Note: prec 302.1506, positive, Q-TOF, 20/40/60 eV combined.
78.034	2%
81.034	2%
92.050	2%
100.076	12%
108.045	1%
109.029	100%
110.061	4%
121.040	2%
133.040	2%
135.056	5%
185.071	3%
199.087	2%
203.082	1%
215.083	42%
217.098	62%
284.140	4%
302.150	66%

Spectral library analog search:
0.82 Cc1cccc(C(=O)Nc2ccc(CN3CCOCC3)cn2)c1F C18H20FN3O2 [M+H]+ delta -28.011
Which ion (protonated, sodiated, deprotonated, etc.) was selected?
[M+H]+
Determine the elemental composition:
C16H19N3O3
Can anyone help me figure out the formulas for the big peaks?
284.140 C16H18N3O2+; 217.098 C12H13N2O2+; 215.083 C12H11N2O2+; 135.056 C7H7N2O+; 109.029 C6H5O2+; 100.076 C5H10NO+
Substructure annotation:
amide, tertiary amine, pyridine, morpholine, furan
Name:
3-methyl-N-{5-[(morpholin-4-yl)methyl]pyridin-2-yl}furan-2-carboxamide
Enter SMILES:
Cc1ccoc1C(=O)Nc1ccc(CN2CCOCC2)cn1
